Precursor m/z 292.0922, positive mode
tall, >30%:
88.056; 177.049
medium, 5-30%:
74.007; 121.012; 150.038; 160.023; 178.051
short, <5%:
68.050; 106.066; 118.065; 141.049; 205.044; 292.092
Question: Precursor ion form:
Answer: [M+H]+
Question: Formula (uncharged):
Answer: C14H14FN3OS
Question: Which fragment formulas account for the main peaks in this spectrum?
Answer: 88.056 C4H7FN+
Question: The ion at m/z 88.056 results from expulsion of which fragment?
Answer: C10H8N2OS
Question: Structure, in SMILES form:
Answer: O=C(Nc1cnc(-c2ccccc2)s1)C1CC(F)CN1
Question: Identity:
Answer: (2R,4S)-4-fluoro-N-(2-phenyl-1,3-thiazol-5-yl)pyrrolidine-2-carboxamide
Question: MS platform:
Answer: Bruker timsTOF Pro 2
Question: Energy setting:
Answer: 40 eV
Question: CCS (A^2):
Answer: 168.1
